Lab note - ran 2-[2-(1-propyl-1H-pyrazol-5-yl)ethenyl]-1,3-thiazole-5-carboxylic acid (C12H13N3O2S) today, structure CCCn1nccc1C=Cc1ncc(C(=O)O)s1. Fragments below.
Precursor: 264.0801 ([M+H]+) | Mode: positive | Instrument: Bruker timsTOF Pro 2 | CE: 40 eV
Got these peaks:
222.0339 999
150.0374 679
149.0276 629
117.0580 436
176.0284 382
178.0441 378
92.0500 353
124.0220 225
151.0341 207
109.0110 181
148.0224 171
98.0066 155
